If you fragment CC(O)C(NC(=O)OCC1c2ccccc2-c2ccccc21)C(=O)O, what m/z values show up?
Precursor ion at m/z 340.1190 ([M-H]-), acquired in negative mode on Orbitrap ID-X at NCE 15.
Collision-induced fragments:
144.0294:100 118.0503:64 100.0034:32
